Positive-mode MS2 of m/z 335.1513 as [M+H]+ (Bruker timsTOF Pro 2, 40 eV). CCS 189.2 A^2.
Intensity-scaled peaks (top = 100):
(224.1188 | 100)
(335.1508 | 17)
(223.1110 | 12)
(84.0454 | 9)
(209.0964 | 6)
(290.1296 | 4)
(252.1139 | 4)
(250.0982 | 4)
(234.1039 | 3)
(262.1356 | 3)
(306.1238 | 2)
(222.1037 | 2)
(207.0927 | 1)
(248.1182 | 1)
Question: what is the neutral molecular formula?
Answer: C19H18N4O2
Question: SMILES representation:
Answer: Cc1nc2cc(NC(=O)C3CCC(=O)N3)ccc2n1-c1ccccc1
